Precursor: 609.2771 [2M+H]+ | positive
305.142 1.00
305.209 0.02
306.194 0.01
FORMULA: C15H17FN4O2
INSTRUMENT: Bruker timsTOF Pro 2
COLLISION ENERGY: 20 eV
CCS: 244.6
